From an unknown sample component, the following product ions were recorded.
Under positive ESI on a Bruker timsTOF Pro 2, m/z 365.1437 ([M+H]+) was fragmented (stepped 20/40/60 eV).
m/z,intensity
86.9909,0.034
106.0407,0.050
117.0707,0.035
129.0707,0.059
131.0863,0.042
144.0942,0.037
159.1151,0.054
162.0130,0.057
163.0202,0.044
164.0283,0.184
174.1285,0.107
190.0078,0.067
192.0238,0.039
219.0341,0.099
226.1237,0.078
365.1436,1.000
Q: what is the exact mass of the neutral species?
364.1358
Assign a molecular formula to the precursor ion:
C20H21N4OS+
Which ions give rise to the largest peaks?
219.0341 C9H7N4OS+; 174.1285 C12H16N+; 164.0283 C7H6N3S+
Which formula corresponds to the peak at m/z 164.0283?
C7H6N3S+
Name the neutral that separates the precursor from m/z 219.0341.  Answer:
C11H14
Elemental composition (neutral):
C20H20N4OS
Determine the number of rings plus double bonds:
13
List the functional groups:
amide, benzene ring, thiazole, pyrimidine
Annotation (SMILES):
CC(C)c1cccc2c1CCN(C(=O)c1cnc(-c3ncccn3)s1)C2
